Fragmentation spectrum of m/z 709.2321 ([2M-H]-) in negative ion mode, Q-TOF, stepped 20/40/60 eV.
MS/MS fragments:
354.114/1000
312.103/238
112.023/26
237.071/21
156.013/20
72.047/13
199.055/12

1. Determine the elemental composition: C15H21N3O5S
2. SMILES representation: s1c(C)nc(C)c1C(=O)N1CCOC(CN(CC(=O)O)C(C)=O)C1
